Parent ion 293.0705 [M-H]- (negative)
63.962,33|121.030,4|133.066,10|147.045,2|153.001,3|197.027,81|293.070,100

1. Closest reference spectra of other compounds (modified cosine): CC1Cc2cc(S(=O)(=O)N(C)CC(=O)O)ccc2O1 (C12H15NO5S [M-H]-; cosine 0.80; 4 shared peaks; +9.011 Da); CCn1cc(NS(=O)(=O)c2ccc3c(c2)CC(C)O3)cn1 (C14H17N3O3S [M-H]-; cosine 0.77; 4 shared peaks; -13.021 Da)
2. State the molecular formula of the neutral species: C12H14N4O3S
3. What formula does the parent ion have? C12H13N4O3S-
4. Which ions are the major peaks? 197.027 C9H9O3S-, 133.066 C9H9O-, 63.962 O2S-
5. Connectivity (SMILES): c1cc2c(cc1S(=O)(=O)Nc1cnnn1C)CCCO2
6. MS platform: Orbitrap ID-X, MSn scans merged into one pseudo-MS2
7. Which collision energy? merged NCE 20/40/45/60
